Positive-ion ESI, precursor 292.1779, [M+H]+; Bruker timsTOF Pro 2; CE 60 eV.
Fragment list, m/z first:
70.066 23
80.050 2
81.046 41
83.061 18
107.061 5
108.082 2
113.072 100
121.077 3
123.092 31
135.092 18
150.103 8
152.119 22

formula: C14H21N5O2
groups: amide, urea, piperidine, pyrazole
smiles: C1CCN(C(=O)CN2CCCNC2=O)CC1c1ccn[nH]1
name: 1-{2-oxo-2-[3-(1H-pyrazol-5-yl)piperidin-1-yl]ethyl}-1,3-diazinan-2-one
